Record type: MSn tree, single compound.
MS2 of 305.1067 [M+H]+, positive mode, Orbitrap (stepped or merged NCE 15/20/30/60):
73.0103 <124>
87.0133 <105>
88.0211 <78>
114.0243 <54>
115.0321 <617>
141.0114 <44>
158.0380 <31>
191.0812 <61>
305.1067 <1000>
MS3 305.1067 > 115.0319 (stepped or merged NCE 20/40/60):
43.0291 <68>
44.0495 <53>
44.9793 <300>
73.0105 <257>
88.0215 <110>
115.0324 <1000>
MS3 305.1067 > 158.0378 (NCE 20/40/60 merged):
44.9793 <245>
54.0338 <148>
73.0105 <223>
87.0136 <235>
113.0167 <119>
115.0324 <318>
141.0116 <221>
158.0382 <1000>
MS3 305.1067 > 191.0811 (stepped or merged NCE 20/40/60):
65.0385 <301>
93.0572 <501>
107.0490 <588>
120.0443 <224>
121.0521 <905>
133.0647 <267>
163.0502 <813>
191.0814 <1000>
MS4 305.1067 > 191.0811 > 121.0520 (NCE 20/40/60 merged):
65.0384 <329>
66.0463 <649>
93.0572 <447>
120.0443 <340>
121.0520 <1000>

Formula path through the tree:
C14H17N4O2S+ -(C10H10N2O2)-> C4H7N2S+
C14H17N4O2S+ -(C9H9NO)-> C5H8N3OS+
C14H17N4O2S+ -(C4H6N2S)-> C10H11N2O2+ -(C3H4NO)-> C7H7NO+
Q: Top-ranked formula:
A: C14H16N4O2S
Q: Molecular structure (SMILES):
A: CCOc1ccccc1C=NNC(=O)c1sc(N)nc1C
